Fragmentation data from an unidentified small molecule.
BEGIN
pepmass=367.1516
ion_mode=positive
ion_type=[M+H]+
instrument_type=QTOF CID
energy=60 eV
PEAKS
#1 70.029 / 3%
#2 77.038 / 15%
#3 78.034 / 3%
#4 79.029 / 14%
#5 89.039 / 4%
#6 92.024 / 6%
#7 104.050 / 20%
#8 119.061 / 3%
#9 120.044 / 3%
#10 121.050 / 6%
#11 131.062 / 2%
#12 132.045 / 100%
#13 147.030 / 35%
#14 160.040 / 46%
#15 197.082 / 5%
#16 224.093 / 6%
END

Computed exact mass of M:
366.1440
Precursor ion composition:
C18H19N6O3+
Which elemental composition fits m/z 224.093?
C12H10N5+
Neutral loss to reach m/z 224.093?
C6H9NO3
What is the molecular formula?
C18H18N6O3
Connectivity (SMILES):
Cc1ccc(NC(=O)c2nc3ncccn3n2)cc1C(=O)N1CCOCC1
